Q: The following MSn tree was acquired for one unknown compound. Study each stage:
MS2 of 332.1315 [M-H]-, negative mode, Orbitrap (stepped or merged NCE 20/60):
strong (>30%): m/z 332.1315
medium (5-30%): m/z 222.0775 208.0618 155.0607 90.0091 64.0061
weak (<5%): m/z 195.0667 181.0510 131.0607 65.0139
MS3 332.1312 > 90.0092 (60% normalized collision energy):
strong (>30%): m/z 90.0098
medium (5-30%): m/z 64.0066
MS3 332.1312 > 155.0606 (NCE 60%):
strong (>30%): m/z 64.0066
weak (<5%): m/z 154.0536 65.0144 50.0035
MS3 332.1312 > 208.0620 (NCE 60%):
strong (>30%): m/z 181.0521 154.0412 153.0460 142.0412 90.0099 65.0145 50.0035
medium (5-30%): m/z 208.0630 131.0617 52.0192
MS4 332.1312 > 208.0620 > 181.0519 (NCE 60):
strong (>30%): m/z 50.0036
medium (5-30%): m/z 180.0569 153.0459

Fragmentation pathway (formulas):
C19H15FN5- -(C8H9F)-> C11H6N5- -(CHN)-> C10H5N4-
Q: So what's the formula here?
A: C19H16FN5
Q: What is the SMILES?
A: Cc1ccccc1-n1ncc2c(NCc3ccc(F)cc3)ncnc21
